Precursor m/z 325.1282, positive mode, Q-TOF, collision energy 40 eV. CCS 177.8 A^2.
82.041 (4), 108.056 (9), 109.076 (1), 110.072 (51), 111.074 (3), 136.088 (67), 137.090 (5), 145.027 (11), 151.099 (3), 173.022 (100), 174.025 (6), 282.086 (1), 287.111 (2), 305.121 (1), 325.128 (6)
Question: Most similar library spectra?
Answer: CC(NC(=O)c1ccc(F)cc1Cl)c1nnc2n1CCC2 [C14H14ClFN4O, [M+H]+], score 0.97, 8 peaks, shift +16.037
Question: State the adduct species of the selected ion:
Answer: [M+H]+
Question: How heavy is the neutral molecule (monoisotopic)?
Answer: 324.1198
Question: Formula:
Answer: C15H15F3N4O
Question: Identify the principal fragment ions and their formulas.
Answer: 173.022 C8H4F3O+, 145.027 C7H4F3+, 110.072 C5H8N3+
Question: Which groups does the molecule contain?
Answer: amide; benzene ring; aryl fluoride
Question: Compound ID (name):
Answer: 4-(difluoromethyl)-3-fluoro-N-(1-{5H,6H,7H-pyrrolo[2,1-c][1,2,4]triazol-3-yl}ethyl)benzamide
Question: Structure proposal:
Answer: c1c(C(=O)NC(C)c2nnc3n2CCC3)ccc(C(F)F)c1F
